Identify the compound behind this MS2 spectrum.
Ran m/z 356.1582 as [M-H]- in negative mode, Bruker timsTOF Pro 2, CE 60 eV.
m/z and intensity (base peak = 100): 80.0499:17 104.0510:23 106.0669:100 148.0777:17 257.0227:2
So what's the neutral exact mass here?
357.1664
Ion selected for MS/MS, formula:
C17H21F3N3O2-
Formula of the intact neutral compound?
C17H22F3N3O2
From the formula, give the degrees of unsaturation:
7
Deduced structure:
CC(=O)Nc1ccc(C)c(C(=O)NCC2CCN(CC(F)(F)F)C2)c1
Identify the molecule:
5-acetamido-2-methyl-N-{[1-(2,2,2-trifluoroethyl)pyrrolidin-3-yl]methyl}benzamide
